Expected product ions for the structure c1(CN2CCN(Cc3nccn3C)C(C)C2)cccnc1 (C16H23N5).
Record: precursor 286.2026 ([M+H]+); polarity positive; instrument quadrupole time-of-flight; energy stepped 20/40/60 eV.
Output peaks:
strong (>30%): 95.0608 [C5H7N2+] 204.1498 [C12H18N3+] 286.2030 [C16H24N5+]
medium (5-30%): 92.0499 [C6H6N+] 97.0766 [C5H9N2+] 147.0922 [C9H11N2+] 188.1186 [C11H14N3+] 189.1261 [C11H15N3+]
Ion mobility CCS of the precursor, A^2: 166.3
